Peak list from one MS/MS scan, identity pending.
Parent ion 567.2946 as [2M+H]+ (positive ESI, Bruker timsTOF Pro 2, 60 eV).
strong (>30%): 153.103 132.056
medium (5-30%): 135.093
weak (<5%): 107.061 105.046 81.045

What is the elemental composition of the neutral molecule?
C15H17N5O
Deduced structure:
N#Cc1ncccc1NCC1CCCOC1c1cn[nH]c1
